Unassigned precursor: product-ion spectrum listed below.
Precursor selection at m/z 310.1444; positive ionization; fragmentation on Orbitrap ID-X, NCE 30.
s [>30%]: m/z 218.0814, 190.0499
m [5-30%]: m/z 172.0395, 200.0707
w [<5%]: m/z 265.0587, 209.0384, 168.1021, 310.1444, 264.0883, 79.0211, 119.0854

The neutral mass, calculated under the [M+H]+ assumption, is 310.1444 - 1.0073 = 309.1371 Da.
Note: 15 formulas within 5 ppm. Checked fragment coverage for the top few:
C11H21ClFN5O2 +1.1 ppm, 87%
C19H19NO3 +2.0 ppm, 96%
C9H17F2N7O3 +3.3 ppm, 96%
Equal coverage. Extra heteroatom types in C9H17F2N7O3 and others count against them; C19H19NO3 stands (+2.0 ppm, RDBE 11).
Here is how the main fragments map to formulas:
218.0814 C12H12NO3+, loss of C7H8
200.0707 C12H10NO2+, loss of C7H10O
190.0499 C10H8NO3+, loss of C9H12
172.0395 C10H6NO2+, loss of C9H14O
The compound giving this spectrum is 2-(2-ethoxyphenyl)hexahydro-4,6-ethenocyclopropa[f]isoindole-1,3(2H,3aH)-dione, C19H19NO3, SMILES CCOc1ccccc1N1C(=O)C2C3C=CC(C4CC34)C2C1=O.
